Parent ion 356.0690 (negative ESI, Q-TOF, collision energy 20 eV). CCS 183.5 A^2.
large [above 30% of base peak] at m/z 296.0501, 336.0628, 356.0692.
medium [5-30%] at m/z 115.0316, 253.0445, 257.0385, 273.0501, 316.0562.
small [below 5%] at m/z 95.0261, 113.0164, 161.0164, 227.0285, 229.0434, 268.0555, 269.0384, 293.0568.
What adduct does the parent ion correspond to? [M-H]-. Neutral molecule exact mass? 357.0759. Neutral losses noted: FH (hydrogen fluoride) to 336.0628. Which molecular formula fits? C15H14F3N3O2S. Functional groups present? amide, pyridine, thiophene, trifluoromethyl. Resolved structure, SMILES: Cc1nc(-c2cccs2)ccc1C(=O)NCC(=O)NCC(F)(F)F.
